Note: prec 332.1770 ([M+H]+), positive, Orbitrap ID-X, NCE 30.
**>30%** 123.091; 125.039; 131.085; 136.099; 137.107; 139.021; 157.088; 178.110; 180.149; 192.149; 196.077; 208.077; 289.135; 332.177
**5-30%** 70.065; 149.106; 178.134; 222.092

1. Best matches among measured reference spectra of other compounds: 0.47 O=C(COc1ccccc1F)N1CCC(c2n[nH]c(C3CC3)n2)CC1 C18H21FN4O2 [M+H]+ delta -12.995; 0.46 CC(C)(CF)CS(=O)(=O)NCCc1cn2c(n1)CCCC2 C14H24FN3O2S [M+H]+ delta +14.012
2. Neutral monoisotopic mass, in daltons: 331.1696
3. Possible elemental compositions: C18H22FN3O2 (+0.4 ppm), C15H26ClF4N (+2.2 ppm), C21H21N3O (+3.8 ppm), C16H27FNO3P (-4.6 ppm); 16 CHNOPSFCl formulas within 5 ppm
4. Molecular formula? C18H22FN3O2
5. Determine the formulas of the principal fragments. 289.135 C16H18FN2O2+, 196.077 C10H11FNO2+, 192.149 C11H18N3+, 180.149 C10H18N3+, 157.088 C11H11N+, 137.107 C8H13N2+, 136.099 C8H12N2+, 123.091 C7H11N2+
6. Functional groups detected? amide, tertiary amine, nitrile, benzene ring, piperazine, aryl fluoride
7. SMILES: N#CC1CCC(N2CCN(C(=O)COc3ccc(F)cc3)CC2)C1
